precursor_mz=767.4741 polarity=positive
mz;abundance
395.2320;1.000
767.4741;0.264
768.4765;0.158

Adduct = [2M+Na]+
Formula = C22H32N2O3
Rdbe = 8
Instrument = Bruker timsTOF Pro 2
Collision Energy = 20 eV
Ccs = 289.0
